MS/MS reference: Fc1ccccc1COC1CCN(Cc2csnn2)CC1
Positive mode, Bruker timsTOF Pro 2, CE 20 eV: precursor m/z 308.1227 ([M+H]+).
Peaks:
m_z: 70.995, int: 0.05
m_z: 84.081, int: 0.07, id: C5H10N+
m_z: 100.022, int: 0.05
m_z: 109.046, int: 0.18, id: C7H6F+
m_z: 154.069, int: 0.18
m_z: 171.072, int: 0.06
m_z: 182.076, int: 0.64
m_z: 198.070, int: 0.06, id: C8H12N3OS+
m_z: 210.129, int: 0.05, id: C12H17FNO+
m_z: 222.129, int: 0.09, id: C13H17FNO+
m_z: 280.116, int: 0.11
m_z: 308.123, int: 1.00, id: C15H19FN3OS+
CCS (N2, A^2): 165.6
